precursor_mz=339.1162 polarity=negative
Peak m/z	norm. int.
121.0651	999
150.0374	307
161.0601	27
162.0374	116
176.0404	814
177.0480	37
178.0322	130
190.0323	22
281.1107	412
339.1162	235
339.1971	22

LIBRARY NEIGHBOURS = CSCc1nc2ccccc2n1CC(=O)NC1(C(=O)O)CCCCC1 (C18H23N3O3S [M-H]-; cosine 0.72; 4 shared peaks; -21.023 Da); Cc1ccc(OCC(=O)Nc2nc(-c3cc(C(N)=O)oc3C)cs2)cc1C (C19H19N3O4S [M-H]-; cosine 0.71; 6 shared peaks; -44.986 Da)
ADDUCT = [M-H]-
FORMULA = C19H20N2O2S
FRAGMENTS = 281.1107 C17H17N2S-; 176.0404 C9H8N2S-; 121.0651 C8H9O-
SMILES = Cc1cc(C)cc(OCC(=O)Nc2sc3c(c2C#N)CCCC3)c1
INSTRUMENT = Orbitrap ID-X
COLLISION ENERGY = 45% (normalized)
